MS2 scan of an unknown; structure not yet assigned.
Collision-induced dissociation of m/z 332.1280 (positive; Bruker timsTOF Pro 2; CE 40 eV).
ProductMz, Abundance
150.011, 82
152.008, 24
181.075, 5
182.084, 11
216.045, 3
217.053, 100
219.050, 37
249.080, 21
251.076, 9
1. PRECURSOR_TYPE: [M+H]+
2. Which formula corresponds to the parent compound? C16H18ClN5O
3. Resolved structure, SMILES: COC1CC(c2nncn2C)N(Cc2ccc(Cl)cc2C#N)C1
